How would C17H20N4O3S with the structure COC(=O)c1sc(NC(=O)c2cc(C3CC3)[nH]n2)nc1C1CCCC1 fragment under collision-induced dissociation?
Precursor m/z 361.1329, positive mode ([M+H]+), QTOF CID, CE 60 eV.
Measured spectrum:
{(227.0855 0.22),(171.0224 0.04),(141.0126 0.05),(135.0558 1.00),(125.0422 0.05),(91.0548 0.03),(80.0495 0.06),(79.0542 0.05),(77.0387 0.90)}
CCS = 190.6
